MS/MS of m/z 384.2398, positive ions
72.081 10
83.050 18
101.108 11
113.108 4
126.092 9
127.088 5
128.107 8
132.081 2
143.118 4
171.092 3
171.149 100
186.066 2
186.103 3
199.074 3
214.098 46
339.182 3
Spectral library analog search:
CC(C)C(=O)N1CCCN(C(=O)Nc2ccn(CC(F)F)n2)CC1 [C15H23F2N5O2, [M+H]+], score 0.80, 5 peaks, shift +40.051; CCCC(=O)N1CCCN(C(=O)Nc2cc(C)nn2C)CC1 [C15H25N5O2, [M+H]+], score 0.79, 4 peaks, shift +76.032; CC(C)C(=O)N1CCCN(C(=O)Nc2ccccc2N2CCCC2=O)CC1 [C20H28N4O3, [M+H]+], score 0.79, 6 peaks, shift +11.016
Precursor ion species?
[M+H]+
Q: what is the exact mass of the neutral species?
383.2321
Determine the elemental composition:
C21H29N5O2
Product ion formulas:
214.098 C12H12N3O+; 171.149 C9H19N2O+; 128.107 C7H14NO+; 127.088 C6H11N2O+; 126.092 C7H12NO+; 101.108 C5H13N2+; 83.050 C5H7O+; 72.081 C4H10N+
Structure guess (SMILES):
O1CCC2(C1)CN(C(=O)Nc1cnn(-c3ccccc3)c1CC)CCN2CC
MS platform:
Bruker timsTOF Pro 2
Which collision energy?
40 eV
Collision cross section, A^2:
196.9
